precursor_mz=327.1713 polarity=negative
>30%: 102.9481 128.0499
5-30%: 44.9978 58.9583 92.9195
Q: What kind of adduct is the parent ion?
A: [M-H]-
Q: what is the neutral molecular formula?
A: C19H24N2O3
Q: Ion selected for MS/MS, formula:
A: C19H23N2O3-
Q: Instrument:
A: Orbitrap ID-X
Q: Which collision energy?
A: 60% (normalized)
